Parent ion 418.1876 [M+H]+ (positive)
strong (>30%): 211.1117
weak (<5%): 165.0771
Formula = C23H23N5O3
Fragments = 211.1117 C15H15O+
Rdbe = 15
Smiles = COc1ccc(C(NC(=O)NCc2nc(-c3ccco3)n[nH]2)c2ccc(C)cc2)cc1
Instrument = Orbitrap ID-X
Collision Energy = NCE 20%
